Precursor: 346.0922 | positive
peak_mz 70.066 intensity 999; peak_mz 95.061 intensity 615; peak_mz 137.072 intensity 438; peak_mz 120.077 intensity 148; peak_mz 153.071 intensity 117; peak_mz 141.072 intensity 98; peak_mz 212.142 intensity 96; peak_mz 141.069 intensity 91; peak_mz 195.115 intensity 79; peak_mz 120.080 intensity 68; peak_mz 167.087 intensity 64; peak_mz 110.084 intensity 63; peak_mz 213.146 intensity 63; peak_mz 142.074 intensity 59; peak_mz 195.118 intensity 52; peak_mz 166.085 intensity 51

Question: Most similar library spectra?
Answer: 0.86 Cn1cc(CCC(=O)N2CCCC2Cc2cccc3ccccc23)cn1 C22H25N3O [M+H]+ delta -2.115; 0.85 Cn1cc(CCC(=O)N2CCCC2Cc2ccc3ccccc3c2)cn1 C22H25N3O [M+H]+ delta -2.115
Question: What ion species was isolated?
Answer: [M+Na]+
Question: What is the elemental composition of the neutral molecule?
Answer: C11H16F3N5OS
Question: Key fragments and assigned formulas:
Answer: 120.080 C8H10N+, 120.077 C6H11NNa+, 70.066 C4H8N+
Question: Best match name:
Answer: 1-(4-methylpiperidin-1-yl)-2-{[1-(2,2,2-trifluoroethyl)-1H-1,2,3,4-tetrazol-5-yl]sulfanyl}ethan-1-one
Question: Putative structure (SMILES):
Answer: C(F)(F)(F)Cn1nnnc1SCC(=O)N1CCC(C)CC1
Question: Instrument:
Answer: Bruker timsTOF Pro 2
Question: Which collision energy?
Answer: 40 eV
Question: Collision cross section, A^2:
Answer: 177.2
